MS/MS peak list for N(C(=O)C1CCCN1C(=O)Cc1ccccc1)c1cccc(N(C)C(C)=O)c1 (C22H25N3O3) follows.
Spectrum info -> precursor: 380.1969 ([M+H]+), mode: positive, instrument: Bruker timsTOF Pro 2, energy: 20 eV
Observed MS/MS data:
(70.066 144) [C4H8N+]
(188.108 1000) [C12H14NO+]
(230.128 117) [C13H16N3O+]
(307.163 166)
(345.140 268)
(346.145 279)
